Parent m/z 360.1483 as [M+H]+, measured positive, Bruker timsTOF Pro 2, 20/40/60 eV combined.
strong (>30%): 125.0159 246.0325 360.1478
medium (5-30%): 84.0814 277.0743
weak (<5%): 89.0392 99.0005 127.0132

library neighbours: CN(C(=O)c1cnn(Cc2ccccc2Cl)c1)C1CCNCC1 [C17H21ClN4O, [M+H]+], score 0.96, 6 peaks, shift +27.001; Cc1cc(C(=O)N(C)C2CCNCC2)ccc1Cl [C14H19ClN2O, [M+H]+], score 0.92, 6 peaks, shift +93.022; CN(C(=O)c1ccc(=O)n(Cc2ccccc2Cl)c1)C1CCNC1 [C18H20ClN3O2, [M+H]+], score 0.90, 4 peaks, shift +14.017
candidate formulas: C19H22ClN3O2 (+2.7 ppm), C9H20ClF2N9O2 (+3.8 ppm), C14H22FN5O3S (-4.8 ppm); 69 CHNOPSFCl formulas within 10 ppm
formula: C19H22ClN3O2
precursor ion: C19H23ClN3O2+
fragments: 277.0743 C14H14ClN2O2+; 246.0325 C13H9ClNO2+; 125.0159 C7H6Cl+; 84.0814 C5H10N+
smiles: CN(C(=O)c1ccc(=O)n(Cc2ccccc2Cl)c1)C1CCNCC1
